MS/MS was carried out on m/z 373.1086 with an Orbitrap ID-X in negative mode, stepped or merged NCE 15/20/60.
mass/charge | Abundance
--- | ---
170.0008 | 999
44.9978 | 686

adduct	[M+Cl]-
neutral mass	338.1397
formula	C17H23ClN2O3
precursor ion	C17H23Cl2N2O3-
smiles	CC(C)N(C(=O)COc1ccc(Cl)cc1C(N)=O)C1CCCC1
